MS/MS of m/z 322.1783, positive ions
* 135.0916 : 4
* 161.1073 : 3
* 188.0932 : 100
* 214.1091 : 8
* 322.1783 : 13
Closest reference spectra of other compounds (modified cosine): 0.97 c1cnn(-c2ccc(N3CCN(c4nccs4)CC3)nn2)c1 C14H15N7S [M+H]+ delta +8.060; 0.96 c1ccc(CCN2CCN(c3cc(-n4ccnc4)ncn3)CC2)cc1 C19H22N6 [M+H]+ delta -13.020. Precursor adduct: [M+H]+. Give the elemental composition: C17H19N7. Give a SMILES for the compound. c1ccc(CN2CCN(c3ccc(-n4cccn4)nn3)CC2)nc1. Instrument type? Orbitrap ID-X. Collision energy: NCE 30.
